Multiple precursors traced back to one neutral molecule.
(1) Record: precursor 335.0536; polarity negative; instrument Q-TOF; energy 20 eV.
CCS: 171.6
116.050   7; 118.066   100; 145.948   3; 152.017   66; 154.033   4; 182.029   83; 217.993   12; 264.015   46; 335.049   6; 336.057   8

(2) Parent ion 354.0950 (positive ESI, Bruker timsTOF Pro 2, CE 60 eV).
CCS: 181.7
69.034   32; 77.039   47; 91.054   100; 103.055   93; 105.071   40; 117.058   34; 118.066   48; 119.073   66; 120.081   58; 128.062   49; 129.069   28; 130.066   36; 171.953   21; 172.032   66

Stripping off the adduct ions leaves 336.0609 from 335.0536 as [M-H]-, 336.0612 from 354.0950 as [M+NH4]+.
formula	C15H16N2O3S2
fragments	from the [M+NH4]+ precursor, 120.081 C8H10N+; 119.073 C8H9N+; 118.066 C8H8N+; 103.055 C8H7+; 91.054 C7H7+
smiles	CC(=O)NCc1ccc(S(=O)(=O)N2CCc3ccccc32)s1
name	N-{[5-(2,3-dihydro-1H-indole-1-sulfonyl)thiophen-2-yl]methyl}acetamide
